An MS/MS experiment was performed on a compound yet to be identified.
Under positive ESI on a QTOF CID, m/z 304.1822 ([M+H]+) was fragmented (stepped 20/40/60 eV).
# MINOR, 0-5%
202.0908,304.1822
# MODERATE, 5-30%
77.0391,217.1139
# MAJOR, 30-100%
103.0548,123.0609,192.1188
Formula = C17H22FN3O
Smiles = CC(C)c1nnc(CN(CCc2cccc(F)c2)C2CC2)o1
